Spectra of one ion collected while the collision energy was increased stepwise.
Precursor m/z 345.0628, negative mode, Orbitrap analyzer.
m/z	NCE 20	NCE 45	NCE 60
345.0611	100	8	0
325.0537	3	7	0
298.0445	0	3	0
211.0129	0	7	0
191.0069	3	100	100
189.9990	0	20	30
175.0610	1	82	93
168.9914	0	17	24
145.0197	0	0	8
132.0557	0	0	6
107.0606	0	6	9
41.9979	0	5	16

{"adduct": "[M-H]-", "formula": "C16H12F2N4OS", "smiles": "Cc1ncnc(C(=O)Nc2nc(-c3ccc(F)cc3F)cs2)c1C"}
